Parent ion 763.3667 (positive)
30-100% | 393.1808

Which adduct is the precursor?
[2M+Na]+
Exact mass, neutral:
370.1893
What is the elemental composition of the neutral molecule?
C21H26N2O4
Q: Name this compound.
3-{1-[2-(2-acetyl-1,2-dihydroisoquinolin-1-yl)acetyl]piperidin-3-yl}propanoic acid
Resolved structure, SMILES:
CC(=O)N1C=Cc2ccccc2C1CC(=O)N1CCCC(CCC(=O)O)C1
Which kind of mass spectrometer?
Bruker timsTOF Pro 2
CE:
stepped 20/40/60 eV
CCS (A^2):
263.6
